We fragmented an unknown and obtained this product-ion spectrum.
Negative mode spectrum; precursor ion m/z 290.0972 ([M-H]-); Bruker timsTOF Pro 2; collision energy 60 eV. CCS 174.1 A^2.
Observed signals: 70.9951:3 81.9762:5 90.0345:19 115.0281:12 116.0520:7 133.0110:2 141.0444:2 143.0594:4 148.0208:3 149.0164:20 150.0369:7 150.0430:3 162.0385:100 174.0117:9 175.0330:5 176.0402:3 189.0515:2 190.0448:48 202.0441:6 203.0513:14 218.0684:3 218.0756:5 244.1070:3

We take [M-H]-, so the intact neutral weighs 290.0972 + 1.0073 = 291.1045 Da.
10 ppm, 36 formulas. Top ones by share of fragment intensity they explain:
C14H17N3O2S +1.1 ppm, 99%
C9H18ClN7S +4.1 ppm, 86%
C12H22NO3PS -4.6 ppm, 91%
C6H13F4N7O2 -7.6 ppm, 86%
C12H16F3N3S +9.5 ppm, 92%
We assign C14H17N3O2S, which fits the MS/MS peaks best (+1.1 ppm; RDBE = 8).
Here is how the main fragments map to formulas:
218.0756 C11H12N3S-, loss of C3H4O2
202.0441 C10H8N3S-, loss of C4H8O2
190.0448 C9H8N3S-, loss of C5H8O2
174.0117 C8H4N3S-, loss of C6H12O2
149.0164 C7H5N2S-, loss of C7H11NO2
Bond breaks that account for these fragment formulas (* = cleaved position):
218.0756 *Nc1nc(C)nc2sc3c(c12)CCCC3
202.0441 *Nc1nc(*)nc2sc3c(c12)CCCC3
Final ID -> Cc1nc(NC(C)C(=O)O)c2c3c(sc2n1)CCCC3 | C14H17N3O2S
FYI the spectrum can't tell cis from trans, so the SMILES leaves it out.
